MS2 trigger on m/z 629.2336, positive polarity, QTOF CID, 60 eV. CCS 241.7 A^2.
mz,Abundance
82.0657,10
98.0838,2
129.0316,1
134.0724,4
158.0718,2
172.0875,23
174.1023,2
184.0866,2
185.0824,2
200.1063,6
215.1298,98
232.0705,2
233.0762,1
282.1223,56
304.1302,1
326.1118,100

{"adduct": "[2M+Na]+", "formula": "C15H17N3O4", "fragments": "326.1118 C15H17N3NaO4+, 282.1223 C14H17N3NaO2+, 82.0657 C5H8N+", "smiles": "Cc1nn(CC(=O)N2CCC(Oc3ccccc3)C2)c(=O)o1"}
